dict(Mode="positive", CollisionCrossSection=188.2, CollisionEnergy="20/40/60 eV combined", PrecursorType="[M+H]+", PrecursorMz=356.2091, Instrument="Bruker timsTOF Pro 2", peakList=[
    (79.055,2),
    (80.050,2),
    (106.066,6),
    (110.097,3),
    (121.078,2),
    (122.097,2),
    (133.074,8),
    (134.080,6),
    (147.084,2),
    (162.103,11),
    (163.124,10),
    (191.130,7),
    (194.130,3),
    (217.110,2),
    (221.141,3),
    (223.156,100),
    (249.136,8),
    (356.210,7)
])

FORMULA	C19H25N5O2
SMILES	COCc1n[nH]c(C2CN(C(=O)c3[nH]ccc3C3CC3)CC2C2CC2)n1
